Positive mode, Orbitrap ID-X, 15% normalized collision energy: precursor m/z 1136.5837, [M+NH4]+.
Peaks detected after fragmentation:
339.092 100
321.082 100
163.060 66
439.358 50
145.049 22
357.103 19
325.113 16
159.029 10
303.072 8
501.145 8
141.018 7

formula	C54H86O24
smiles	CC1(C)CCC2(C(=O)OC3OC(CO)C(O)C(O)C3O)CCC3(C)C(=CCC4C5(C)CCC(OC6OC(C(=O)O)C(OC7OC(CO)C(O)C(O)C7O)C(OC7OC(CO)C(O)C(O)C7O)C6O)C(C)(C)C5CCC43C)C2C1
